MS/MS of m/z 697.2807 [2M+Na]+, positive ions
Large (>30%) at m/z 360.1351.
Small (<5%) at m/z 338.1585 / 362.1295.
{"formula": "C16H23N3O3S", "fragments": "360.1351 C16H23N3NaO3S+", "instrument": "Bruker timsTOF Pro 2", "collision_energy": "40 eV", "ccs": "253.5"}
